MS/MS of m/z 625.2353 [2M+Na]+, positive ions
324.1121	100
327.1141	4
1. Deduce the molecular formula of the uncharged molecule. C16H16FN3O2
2. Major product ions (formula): 324.1121 C16H16FN3NaO2+
3. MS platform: Bruker timsTOF Pro 2
4. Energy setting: 40 eV
5. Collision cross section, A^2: 252.0
